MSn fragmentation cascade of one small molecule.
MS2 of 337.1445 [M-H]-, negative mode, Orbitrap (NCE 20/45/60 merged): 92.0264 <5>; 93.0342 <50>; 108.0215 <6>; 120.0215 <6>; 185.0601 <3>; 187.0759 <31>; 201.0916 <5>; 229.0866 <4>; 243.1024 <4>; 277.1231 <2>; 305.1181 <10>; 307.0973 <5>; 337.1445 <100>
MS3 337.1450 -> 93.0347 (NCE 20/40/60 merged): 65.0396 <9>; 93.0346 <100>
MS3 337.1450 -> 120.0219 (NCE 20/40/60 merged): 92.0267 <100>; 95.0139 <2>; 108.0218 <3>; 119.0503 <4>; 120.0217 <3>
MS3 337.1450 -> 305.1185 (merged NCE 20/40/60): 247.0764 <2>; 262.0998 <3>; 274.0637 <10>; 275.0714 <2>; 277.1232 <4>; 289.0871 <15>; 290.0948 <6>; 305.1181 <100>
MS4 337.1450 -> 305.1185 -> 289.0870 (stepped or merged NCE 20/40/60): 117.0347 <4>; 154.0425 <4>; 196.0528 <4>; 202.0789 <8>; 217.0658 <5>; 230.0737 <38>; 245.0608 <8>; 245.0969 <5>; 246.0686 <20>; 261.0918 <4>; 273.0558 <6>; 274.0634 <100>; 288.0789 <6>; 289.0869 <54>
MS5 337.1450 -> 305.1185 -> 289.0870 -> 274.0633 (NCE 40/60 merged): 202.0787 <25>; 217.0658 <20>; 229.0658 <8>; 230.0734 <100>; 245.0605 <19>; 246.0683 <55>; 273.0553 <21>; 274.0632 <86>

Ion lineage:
C21H21O4- -(C15H16O3)-> C6H5O-
C21H21O4- -(C14H17O2)-> C7H4O2-
C21H21O4- -(CH4O)-> C20H17O3- -(CH4)-> C19H13O3- -(CH3)-> C18H10O3-
{"formula": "C21H22O4", "class": "Phenylpropanoids and polyketides > Linear 1,3-diarylpropanoids", "np_class": "Shikimates and Phenylpropanoids; Flavonoids", "smiles": "C=C(C)C(C)c1cc(C=CC(=O)c2ccc(O)cc2)c(OC)cc1O", "name": "Licochalcone E", "main_family": "Fabaceae"}
